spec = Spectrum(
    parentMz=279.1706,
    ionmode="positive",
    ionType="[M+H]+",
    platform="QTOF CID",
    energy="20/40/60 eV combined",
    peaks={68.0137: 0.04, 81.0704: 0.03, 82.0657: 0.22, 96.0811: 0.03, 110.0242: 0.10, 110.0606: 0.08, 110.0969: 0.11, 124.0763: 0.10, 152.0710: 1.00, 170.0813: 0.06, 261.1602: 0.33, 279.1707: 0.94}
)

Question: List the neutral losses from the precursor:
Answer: H2O (water) to 261.1602
Question: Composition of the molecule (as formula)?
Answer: C15H22N2O3
Question: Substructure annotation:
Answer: amide; alcohol; pyrrolidine
Question: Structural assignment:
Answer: Cc1oc(C(C)C)nc1C(=O)N1CC2CCC(O)C2C1
